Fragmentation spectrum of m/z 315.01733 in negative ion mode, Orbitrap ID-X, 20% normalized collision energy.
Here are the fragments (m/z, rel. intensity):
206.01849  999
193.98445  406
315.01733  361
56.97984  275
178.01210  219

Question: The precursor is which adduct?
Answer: [M-H]-
Question: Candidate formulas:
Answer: C12H13Cl2F3O2 (+0.4 ppm), C9HF5N8 (+0.5 ppm), C14H9FN4S2 (-2.1 ppm), C13H13FO4S2 (+2.1 ppm), C8H8F4N4O3S (-2.3 ppm); 43 CHNOPSFCl formulas within 5 ppm
Question: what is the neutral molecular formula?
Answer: C14H9FN4S2
Question: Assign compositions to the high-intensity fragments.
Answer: 206.01849 C9H5FN3S-; 56.97984 C2HS-
Question: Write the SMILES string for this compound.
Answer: Fc1ccc(-c2nnc3n2N=C(c2cccs2)CS3)cc1
